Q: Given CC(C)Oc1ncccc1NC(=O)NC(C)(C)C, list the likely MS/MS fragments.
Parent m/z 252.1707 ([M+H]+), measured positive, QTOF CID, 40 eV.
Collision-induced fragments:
**Tall, above 30% of base peak** 111.056, 93.046
**Medium, 5-30%** 137.035, 136.051
**Short, below 5%** 119.026, 83.063
